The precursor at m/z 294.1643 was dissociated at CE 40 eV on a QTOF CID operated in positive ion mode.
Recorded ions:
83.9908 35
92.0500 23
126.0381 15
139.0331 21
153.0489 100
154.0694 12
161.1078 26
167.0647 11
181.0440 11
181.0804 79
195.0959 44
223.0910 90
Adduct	[M+H]+
Precursor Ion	C15H24N3OS+
Fragments	223.0910 C11H15N2OS+; 195.0959 C10H15N2S+; 181.0804 C9H13N2S+; 153.0489 C7H9N2S+; 139.0331 C6H7N2S+; 126.0381 C6H8NS+; 92.0500 C6H6N+; 83.9908 C3H2NS+
Formula	C15H23N3OS
Smiles	CC(C)c1cnc(SCC(=O)N(C)C2CC2)n1C1CC1
